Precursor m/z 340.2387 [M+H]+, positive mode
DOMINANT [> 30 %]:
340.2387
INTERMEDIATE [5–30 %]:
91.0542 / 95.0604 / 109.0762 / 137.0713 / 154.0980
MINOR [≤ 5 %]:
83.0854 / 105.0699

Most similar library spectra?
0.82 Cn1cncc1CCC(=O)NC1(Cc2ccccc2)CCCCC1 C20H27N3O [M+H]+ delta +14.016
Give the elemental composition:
C21H29N3O
RDBE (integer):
9
Structure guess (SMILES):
Cn1cncc1CCC(=O)NC(CC1CCCCC1)c1ccccc1
MS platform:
Bruker timsTOF Pro 2
Energy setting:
stepped 20/40/60 eV
Collision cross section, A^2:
190.1
